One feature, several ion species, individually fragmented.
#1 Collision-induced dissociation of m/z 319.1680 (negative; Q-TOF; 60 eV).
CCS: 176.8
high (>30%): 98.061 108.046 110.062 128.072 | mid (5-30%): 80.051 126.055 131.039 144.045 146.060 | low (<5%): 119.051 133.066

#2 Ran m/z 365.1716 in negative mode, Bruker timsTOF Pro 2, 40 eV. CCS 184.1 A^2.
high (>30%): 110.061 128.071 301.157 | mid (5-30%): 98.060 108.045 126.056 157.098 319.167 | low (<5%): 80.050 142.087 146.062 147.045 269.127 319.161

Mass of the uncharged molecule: 320.1753 from 319.1680 as [M-H]-; 320.1734 from 365.1716 as [M+HCOO]-.
1. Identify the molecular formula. C17H24N2O4
2. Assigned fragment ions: from the [M-H]- precursor, 128.072 C6H10NO2-, 126.055 C6H8NO2-, 110.062 C6H8NO-, 108.046 C6H6NO-, 98.061 C5H8NO-
3. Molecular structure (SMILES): COc1ccccc1CCC(=O)NCC1(C(N)=O)CCOCC1
